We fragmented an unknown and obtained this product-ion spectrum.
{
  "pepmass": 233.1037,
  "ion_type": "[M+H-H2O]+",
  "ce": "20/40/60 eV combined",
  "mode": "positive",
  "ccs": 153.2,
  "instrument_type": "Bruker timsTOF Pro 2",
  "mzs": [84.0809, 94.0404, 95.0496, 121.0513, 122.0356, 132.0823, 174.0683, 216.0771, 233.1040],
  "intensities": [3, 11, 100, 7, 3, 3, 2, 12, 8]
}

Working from [M+H-H2O]+: M = 233.1037 + 17.0033 = 250.1070 Da.
Tolerance 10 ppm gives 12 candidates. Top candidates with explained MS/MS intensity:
C11H14N4O3 +1.6 ppm, 100%
C9H19N2O4P -5.0 ppm, 98%
C10H19ClN2O3 -5.7 ppm, 98%
Equal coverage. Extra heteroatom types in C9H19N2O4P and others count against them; C11H14N4O3 stands (+1.6 ppm, RDBE 7).
Explained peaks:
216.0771 C11H10N3O2+, loss of ammonia (H3N)
121.0513 C5H5N4+, loss of C6H8O2
95.0496 C6H7O+, loss of C5H6N4O
94.0404 C4H4N3+, loss of C7H9NO2
Verdict: rac-(1R,2S)-2-(3-aminopyrazine-2-amido)cyclopentane-1-carboxylic acid, formula C11H14N4O3, SMILES Nc1nccnc1C(=O)NC1CCCC1C(=O)O.
